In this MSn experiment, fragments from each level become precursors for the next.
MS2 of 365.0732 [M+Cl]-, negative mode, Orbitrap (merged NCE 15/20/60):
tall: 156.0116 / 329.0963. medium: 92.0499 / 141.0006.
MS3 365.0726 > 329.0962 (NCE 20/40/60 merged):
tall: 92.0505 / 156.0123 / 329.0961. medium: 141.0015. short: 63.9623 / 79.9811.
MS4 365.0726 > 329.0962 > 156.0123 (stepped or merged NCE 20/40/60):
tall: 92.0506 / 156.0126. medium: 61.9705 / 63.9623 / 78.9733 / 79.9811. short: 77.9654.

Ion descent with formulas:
C17H18ClN2O3S- -(ClH)-> C17H17N2O3S- -(C11H11NO)-> C6H6NO2S-
Formula: C17H18N2O3S
Smiles: O=C1CC(CNS(=O)(=O)c2ccccc2)CN1c1ccccc1
